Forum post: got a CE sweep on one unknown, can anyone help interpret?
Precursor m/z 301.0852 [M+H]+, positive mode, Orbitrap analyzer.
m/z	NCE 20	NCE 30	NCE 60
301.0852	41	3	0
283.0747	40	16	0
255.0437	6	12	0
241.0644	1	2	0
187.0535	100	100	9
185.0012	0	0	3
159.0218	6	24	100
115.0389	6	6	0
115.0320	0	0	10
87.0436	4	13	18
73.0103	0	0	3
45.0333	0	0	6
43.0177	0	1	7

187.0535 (C7H11N2O2S+) rules the low-energy spectrum, and 159.0218 (C5H7N2O2S+) rules the high-energy one.
{"formula": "C12H16N2O5S", "smiles": "CCOC(=O)c1sc(NC(=O)CCCC(=O)O)nc1C", "name": "5-{[5-(ethoxycarbonyl)-4-methyl-1,3-thiazol-2-yl]amino}-5-oxopentanoic acid"}
